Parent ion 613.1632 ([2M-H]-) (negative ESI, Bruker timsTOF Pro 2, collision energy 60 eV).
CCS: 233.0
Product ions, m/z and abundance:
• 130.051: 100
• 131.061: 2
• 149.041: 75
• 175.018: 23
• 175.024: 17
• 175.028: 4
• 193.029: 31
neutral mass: 307.0856
formula: C15H14FNO5
groups: carboxylic acid; amide; benzene ring; morpholine; furan; aryl fluoride
smiles: N1(C(=O)Cc2coc3cc(F)ccc23)CCOCC1C(=O)O
